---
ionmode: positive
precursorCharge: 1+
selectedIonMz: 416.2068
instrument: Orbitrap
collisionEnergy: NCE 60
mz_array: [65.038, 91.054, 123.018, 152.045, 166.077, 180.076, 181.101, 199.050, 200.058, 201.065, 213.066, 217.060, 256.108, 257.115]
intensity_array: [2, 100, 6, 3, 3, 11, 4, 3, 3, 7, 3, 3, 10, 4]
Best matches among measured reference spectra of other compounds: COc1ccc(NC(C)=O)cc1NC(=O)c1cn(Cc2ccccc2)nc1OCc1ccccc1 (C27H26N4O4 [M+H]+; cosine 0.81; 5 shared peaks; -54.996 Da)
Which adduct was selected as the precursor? [M+H]+
Monoisotopic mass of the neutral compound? 415.2008
Formula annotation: C24H25N5O2
Assigned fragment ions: 257.115 C14H15N3O2+, 256.108 C14H14N3O2+, 201.065 C11H9N2O2+, 199.050 C11H7N2O2+, 91.054 C7H7+
Please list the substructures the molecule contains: amide; benzene ring; imidazole; pyrazole
Write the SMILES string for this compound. O=C(NCCCn1ccnc1)c1cn(Cc2ccccc2)nc1OCc1ccccc1
